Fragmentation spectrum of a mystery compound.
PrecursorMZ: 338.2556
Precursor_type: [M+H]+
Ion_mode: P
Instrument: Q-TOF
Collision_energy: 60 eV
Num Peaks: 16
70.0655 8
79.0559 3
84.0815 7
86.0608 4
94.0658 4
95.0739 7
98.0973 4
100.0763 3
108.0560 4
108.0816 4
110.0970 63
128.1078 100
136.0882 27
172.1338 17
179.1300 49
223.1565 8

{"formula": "C17H31N5O2", "smiles": "CC1CN(CC(O)CN2CCCC(Cn3cncn3)C2)CC(C)O1", "name": "1-(2,6-dimethylmorpholin-4-yl)-3-{3-[(1H-1,2,4-triazol-1-yl)methyl]piperidin-1-yl}propan-2-ol"}
